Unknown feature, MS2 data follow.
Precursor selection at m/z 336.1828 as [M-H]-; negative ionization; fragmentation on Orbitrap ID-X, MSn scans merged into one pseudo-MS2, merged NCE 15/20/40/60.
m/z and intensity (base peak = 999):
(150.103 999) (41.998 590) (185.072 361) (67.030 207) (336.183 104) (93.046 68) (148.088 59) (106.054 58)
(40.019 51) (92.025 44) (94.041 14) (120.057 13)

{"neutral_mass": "337.1903", "precursor_ion": "C19H22N5O-", "fragments": "185.072 C11H9N2O-, 150.103 C8H12N3-, 148.088 C8H10N3-, 106.054 C6H6N2-, 93.046 C5H5N2-, 67.030 C3H3N2-, 41.998 CNO-, 40.019 C2H2N-", "diagnostic_ions": "41.998 = cyanate", "formula": "C19H23N5O", "rdbe": "11", "groups": "urea; benzene ring; indole; piperidine; imidazole", "smiles": "O=C(NCCc1c[nH]c2ccccc12)N1CCCCC1c1ncc[nH]1"}
